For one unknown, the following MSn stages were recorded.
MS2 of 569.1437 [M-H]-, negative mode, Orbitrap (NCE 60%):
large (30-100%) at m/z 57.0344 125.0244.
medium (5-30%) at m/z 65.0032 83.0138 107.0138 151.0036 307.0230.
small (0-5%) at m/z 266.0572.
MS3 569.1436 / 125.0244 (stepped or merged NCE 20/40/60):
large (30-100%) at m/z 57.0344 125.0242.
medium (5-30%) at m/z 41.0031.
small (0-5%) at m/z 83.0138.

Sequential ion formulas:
C32H25O10-, minus C26H20O7 gives C6H5O3-
FORMULA: C32H26O10
CLASS: Phenylpropanoids and polyketides > Flavonoids > Biflavonoids and polyflavonoids
SMILES: COc1ccc(C2Oc3cc(O)cc(O)c3C(=O)C2C2C(=O)c3c(O)cc(O)cc3OC2c2ccc(OC)cc2)cc1
NAME: (-)-CHAMAEJASMENIN B
